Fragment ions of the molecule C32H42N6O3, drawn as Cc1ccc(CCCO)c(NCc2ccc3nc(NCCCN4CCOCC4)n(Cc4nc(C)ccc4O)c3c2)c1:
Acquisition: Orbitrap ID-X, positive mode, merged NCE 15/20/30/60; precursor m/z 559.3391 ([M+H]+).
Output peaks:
strong (>30%): 186.103 394.224 [C22H28N5O2+] 128.107 [C7H14NO+] 250.097 [C15H12N3O+]
medium (5-30%): 100.076 [C5H10NO+] 122.060 [C7H8NO+] 187.110 273.171 [C15H21N4O+]
weak (<5%): 126.091 [C7H12NO+] 131.060 158.071 559.340 [C32H43N6O3+]
